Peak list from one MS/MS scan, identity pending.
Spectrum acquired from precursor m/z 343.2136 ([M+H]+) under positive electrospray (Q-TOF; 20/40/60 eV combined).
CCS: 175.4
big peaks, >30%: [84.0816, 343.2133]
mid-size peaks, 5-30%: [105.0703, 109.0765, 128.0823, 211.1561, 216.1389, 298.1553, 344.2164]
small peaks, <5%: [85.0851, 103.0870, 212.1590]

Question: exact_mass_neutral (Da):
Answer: 342.2056
Question: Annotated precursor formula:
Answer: C19H27N4O2+
Question: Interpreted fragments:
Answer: 211.1561 C10H19N4O+, 128.0823 C5H10N3O+, 84.0816 C5H10N+
Question: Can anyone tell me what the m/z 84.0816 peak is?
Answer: C5H10N+
Question: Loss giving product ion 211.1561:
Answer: C9H8O
Question: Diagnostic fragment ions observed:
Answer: 84.0816 = tetrahydropyridinium (piperidine type)
Question: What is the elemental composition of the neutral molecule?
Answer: C19H26N4O2
Question: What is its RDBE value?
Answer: 9
Question: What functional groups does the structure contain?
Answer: amide; tertiary amine; benzene ring; piperidine
Question: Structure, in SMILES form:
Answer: Cc1ccccc1CC(=O)N1CCCCC1c1nnc(CN(C)C)o1
Question: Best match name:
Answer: 1-(2-{5-[(dimethylamino)methyl]-1,3,4-oxadiazol-2-yl}piperidin-1-yl)-2-(2-methylphenyl)ethan-1-one
